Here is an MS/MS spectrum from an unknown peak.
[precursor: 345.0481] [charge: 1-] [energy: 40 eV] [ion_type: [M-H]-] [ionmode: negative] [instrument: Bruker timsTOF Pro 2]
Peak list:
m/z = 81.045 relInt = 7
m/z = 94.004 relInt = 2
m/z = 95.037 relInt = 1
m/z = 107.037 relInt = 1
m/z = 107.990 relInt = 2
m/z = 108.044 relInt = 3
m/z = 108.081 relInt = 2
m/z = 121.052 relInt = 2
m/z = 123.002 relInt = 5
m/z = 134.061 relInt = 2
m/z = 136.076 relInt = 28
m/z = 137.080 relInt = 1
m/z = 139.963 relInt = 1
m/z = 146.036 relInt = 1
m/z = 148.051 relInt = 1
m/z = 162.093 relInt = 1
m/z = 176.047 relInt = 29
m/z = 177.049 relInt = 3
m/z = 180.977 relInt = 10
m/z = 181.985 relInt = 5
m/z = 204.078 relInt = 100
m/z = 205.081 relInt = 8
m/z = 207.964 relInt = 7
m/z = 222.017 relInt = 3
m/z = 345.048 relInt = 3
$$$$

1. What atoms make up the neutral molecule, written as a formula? C15H14N4O2S2
2. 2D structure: c1cc(CN(C(=O)Nc2nnc(-c3ccsc3)s2)C2CC2)co1
